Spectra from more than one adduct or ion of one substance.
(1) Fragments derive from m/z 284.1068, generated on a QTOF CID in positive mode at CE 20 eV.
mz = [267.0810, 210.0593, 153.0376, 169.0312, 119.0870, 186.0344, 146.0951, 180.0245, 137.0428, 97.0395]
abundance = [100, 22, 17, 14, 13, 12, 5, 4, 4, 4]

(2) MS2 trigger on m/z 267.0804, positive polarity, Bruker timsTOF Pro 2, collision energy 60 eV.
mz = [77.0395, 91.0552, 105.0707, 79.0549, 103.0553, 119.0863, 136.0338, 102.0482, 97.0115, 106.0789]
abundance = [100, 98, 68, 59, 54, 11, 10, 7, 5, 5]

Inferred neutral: 266.0730 from 284.1068 as [M+NH4]+; 266.0731 from 267.0804 as [M+H]+
- Formula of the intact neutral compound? C12H14N2O3S
- Major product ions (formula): from the [M+NH4]+ precursor, 267.0810 C12H15N2O3S+, 169.0312 C8H9O2S+, 153.0376 C8H9OS+, 137.0428 C8H9S+, 97.0395 C4H5N2O+
- Molecular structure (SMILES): c1(C)nonc1CS(=O)(=O)c1ccc(C)c(C)c1
